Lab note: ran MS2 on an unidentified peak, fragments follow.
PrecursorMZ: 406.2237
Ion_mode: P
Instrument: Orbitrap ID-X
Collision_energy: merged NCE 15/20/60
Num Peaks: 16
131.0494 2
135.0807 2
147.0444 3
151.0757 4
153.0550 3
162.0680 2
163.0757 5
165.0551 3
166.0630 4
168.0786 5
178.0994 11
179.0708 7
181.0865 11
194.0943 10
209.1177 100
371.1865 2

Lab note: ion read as [M+NH4]+, so M = 406.2237 - 18.0338 = 388.1899 Da.
Tolerance 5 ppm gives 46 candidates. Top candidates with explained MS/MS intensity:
C15H28N6O4S +1.5 ppm, 97%
C20H25FN4O3 -3.1 ppm, 99%
C22H28O6 +3.3 ppm, 99%
C21H29N2O3P -4.4 ppm, 99%
Rather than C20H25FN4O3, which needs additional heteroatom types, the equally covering C22H28O6 is selected (+3.3 ppm, RDBE 9).
Consistent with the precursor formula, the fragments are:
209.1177 C12H17O3+, loss of C10H15NO3
194.0943 C11H14O3+, loss of C11H18NO3
181.0865 C10H13O3+, loss of C12H19NO3
179.0708 C10H11O3+, loss of C12H21NO3
178.0994 C11H14O2+, loss of C11H18NO4
168.0786 C9H12O3+, loss of C13H20NO3
166.0630 C9H10O3+, loss of C13H22NO3
163.0757 C10H11O2+, loss of C12H21NO4
151.0757 C9H11O2+, loss of C13H21NO4
State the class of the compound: Phenylpropanoids and polyketides / Cinnamyl alcohols
Compound: COc1cc(C=CCO)ccc1OC(C)Cc1cc(OC)c(OC)c(OC)c1; Formula: C22H28O6
